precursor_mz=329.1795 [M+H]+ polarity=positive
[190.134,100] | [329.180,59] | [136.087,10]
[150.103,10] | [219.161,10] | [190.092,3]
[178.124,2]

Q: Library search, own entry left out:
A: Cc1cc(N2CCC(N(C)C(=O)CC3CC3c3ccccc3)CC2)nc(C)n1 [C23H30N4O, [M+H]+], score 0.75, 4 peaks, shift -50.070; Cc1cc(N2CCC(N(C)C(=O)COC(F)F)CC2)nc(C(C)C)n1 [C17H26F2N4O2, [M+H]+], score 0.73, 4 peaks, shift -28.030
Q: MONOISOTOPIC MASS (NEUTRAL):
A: 328.1722
Q: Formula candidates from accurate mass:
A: C18H24N4S (+0.2 ppm), C17H26ClFN2O (+1.4 ppm), C17H28O4S (+4.2 ppm), C9H25ClN8O3 (-4.8 ppm), C15H30F2OS2 (+4.9 ppm); 20 CHNOPSFCl formulas within 5 ppm
Q: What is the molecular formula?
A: C18H24N4S
Q: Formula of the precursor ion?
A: C18H25N4S+
Q: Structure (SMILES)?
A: Cc1cc(C)nc(N2CCC(N3CCc4sccc4C3)CC2)n1
Q: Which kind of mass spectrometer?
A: Orbitrap ID-X
Q: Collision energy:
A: NCE 20
